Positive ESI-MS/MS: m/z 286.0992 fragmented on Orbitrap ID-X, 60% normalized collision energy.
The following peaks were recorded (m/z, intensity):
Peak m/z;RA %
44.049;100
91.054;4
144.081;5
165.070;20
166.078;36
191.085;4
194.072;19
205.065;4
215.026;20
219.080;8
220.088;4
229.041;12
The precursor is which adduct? [M+H]+. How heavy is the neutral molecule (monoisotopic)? 285.0920. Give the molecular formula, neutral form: C17H16ClNO. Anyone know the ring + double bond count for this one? 10. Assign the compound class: Dibenzoxepines. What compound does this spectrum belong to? Asenapine. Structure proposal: CN1CC2c3ccccc3Oc3ccc(Cl)cc3C2C1.
